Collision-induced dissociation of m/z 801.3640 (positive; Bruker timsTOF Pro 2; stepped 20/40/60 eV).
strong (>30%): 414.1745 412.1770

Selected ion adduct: [2M+Na]+. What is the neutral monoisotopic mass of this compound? 389.1870. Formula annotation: C21H28ClN3O2. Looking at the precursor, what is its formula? C42H56Cl2N6NaO4+.
